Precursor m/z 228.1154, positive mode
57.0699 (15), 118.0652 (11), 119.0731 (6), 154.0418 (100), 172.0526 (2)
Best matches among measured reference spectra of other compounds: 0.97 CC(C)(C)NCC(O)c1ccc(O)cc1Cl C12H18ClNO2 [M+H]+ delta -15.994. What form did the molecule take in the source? [M+H]+. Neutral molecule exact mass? 227.1077. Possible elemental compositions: C7H15F2N3O3 (-0.1 ppm), C12H18ClNO (+1.9 ppm), C11H18NO2P (+2.7 ppm), C10H17N3OS (-4.9 ppm), C10H14FN3O2 (+4.9 ppm); 7 CHNOPSFCl formulas within 5 ppm. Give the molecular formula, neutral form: C12H18ClNO. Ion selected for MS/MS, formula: C12H19ClNO+. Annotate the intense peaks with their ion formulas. 154.0418 C8H9ClN+, 118.0652 C8H8N+, 57.0699 C4H9+. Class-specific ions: 57.0699 = butyl cation. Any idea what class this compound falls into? Benzenoids > Benzene and substituted derivatives > Halobenzenes. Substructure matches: alcohol, secondary amine, benzene ring, aryl chloride. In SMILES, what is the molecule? CC(C)(C)NCC(O)c1ccccc1Cl. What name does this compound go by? 2-(tert-butylamino)-1-(2-chlorophenyl)ethanol. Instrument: Orbitrap ID-X. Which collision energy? NCE 30%.
